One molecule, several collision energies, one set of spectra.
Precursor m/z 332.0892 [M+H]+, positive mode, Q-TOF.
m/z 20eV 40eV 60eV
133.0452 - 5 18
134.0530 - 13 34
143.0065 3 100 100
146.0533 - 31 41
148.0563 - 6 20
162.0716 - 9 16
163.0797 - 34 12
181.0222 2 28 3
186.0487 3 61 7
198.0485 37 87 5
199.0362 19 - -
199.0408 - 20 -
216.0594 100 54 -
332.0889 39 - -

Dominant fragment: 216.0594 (C10H12ClFNO+) at low energy, 143.0065 (C7H5ClF+) at high energy.
Fragments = 216.0594 C10H12ClFNO+; 198.0485 C10H10ClFN+; 186.0487 C9H10ClFN+; 181.0222 C10H7ClF+; 162.0716 C10H9FN+; 148.0563 C9H7FN+; 146.0533 C10H7F+; 143.0065 C7H5ClF+
Formula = C15H19ClFNO2S
Smiles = c1cc(C2OCCC2NC(=O)CSC(C)C)cc(F)c1Cl
